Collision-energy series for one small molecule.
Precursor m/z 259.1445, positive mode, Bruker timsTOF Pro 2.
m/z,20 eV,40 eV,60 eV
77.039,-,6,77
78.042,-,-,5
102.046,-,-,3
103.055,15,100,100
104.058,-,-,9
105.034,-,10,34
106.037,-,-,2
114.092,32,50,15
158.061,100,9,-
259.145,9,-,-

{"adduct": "[M+H]+", "fragments": "158.061 C10H8NO+; 114.092 C6H12NO+; 77.039 C6H5+", "formula": "C15H18N2O2", "name": "3-methyl-4-[(5-phenyl-1,3-oxazol-2-yl)methyl]morpholine", "smiles": "c1ccccc1-c1cnc(CN2CCOCC2C)o1"}
